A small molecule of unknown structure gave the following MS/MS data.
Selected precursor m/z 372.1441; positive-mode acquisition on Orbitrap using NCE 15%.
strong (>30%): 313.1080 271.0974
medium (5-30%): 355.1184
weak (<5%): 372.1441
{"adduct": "[M+NH4]+", "precursor_ion": "C20H22NO6+", "formula": "C20H18O6", "groups": "ester, benzene ring", "name": "triacetylresveratrol", "smiles": "O=C(C)Oc1cc(C=Cc2ccc(OC(C)=O)cc2)cc(OC(C)=O)c1"}
